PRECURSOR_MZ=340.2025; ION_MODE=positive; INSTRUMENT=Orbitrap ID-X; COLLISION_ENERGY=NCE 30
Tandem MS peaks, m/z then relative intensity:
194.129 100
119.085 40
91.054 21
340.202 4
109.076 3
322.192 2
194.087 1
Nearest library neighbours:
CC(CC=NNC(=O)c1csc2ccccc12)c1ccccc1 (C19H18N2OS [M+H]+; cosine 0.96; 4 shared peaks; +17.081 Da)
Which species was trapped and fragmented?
[M+H]+
Possible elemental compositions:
C13H25N9S (-0.4 ppm), C20H25N3O2 (+1.6 ppm), C12H29N5O4S (+3.5 ppm); 14 CHNOPSFCl formulas within 5 ppm
Empirical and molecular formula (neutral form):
C20H25N3O2
Parent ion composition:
C20H26N3O2+
Which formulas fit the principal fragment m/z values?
194.129 C10H16N3O+, 119.085 C9H11+, 109.076 C6H9N2+, 91.054 C7H7+
Proposed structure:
C1CC(c2nnc(C3CC3)o2)CCN1C(=O)C(CC)c1ccccc1
